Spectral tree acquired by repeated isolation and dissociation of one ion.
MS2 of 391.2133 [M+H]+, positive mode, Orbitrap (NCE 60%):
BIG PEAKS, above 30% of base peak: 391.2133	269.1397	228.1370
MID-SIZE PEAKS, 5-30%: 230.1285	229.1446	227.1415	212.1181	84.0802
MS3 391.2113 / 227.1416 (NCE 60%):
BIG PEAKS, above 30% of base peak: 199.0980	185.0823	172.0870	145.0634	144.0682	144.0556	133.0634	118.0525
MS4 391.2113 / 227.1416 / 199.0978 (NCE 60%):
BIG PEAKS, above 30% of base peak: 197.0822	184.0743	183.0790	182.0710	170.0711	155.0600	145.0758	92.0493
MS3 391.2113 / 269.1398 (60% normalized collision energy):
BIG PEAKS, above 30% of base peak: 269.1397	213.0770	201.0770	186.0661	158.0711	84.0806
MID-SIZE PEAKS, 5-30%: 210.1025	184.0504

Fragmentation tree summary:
C23H27N4O2+, minus C8H10O gives C15H17N4O+
Formula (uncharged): C23H26N4O2
Chemical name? 3-(4-METHOXYPHENYL)-N-[4-(PIPERIDIN-1-YL)QUINAZOLIN-6-YL]PROPANAMIDE
Resolved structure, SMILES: COc1ccc(CCC(=O)Nc2ccc3ncnc(N4CCCCC4)c3c2)cc1
